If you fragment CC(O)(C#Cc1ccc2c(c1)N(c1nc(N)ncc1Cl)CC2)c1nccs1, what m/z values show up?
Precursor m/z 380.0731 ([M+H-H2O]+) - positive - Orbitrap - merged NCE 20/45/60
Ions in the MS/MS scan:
98.9749 18
251.0644 71 C15H11N2S+
252.0726 37 C15H12N2S+
253.0796 19 C15H13N2S+
330.0821 19 C18H12N5S+
380.0742 100 C19H15ClN5S+
